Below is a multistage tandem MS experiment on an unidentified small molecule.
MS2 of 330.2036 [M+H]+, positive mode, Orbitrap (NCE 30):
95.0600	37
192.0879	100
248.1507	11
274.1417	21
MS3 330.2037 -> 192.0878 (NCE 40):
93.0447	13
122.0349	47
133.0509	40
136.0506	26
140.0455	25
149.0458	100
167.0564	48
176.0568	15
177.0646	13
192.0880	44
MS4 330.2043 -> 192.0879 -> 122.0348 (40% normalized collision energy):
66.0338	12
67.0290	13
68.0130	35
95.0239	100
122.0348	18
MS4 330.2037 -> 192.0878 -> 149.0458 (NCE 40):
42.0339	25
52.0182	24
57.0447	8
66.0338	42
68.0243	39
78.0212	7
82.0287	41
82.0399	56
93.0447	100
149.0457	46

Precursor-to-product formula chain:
C16H24N7O+ -(C8H14N2)-> C8H10N5O+ -(C2H5N)-> C6H5N4O+
1. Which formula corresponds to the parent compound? C16H23N7O
2. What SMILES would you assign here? c12cnn(C(C)(C)C)c1nc(N(C)Cc1cnn(C)c1)nc2OC
